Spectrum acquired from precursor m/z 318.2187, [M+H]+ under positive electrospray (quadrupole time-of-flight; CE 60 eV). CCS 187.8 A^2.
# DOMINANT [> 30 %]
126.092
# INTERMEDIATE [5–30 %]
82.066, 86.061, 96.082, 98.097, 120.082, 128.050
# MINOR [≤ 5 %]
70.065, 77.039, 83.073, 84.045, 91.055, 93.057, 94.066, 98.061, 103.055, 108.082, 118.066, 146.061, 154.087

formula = C18H27N3O2
precursor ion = C18H28N3O2+
groups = amide, tertiary amine, benzene ring, morpholine
smiles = CN(C)CCc1ccc(NC(=O)C2(N3CCOCC3)CC2)cc1
name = N-{4-[2-(dimethylamino)ethyl]phenyl}-1-(morpholin-4-yl)cyclopropane-1-carboxamide
